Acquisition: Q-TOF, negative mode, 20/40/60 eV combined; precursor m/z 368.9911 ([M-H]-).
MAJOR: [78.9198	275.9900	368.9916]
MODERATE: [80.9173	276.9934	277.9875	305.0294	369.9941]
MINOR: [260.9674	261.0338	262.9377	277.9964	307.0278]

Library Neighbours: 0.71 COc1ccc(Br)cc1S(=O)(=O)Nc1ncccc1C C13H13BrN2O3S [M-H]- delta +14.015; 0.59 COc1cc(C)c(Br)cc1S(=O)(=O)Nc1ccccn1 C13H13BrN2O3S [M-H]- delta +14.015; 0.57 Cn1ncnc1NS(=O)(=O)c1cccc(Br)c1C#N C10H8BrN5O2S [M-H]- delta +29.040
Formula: C14H15BrN2O3S
Precursor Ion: C14H14BrN2O3S-
Smiles: CCOc1cc(S(=O)(=O)Nc2ncccc2C)ccc1Br
Name: 4-bromo-3-ethoxy-N-(3-methylpyridin-2-yl)benzene-1-sulfonamide
